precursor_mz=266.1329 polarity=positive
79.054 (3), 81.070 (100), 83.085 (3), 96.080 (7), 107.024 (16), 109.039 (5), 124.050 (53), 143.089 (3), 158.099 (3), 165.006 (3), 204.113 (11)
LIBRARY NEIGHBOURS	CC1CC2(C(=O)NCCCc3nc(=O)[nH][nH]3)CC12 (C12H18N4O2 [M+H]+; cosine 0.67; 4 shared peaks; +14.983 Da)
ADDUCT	[M+H]+
NEUTRAL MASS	265.1249
CANDIDATE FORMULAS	C8H14F3N7 (-2.5 ppm), C13H19N3OS (+2.8 ppm), C12H24ClNOS (-4.1 ppm); 9 CHNOPSFCl formulas within 5 ppm
FORMULA	C13H19N3OS
RDBE	6
GROUPS	amide; thioether; pyrimidine
SMILES	CCSC1CCCC(NC(=O)c2cncnc2)C1
INSTRUMENT	Orbitrap ID-X
COLLISION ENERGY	NCE 30
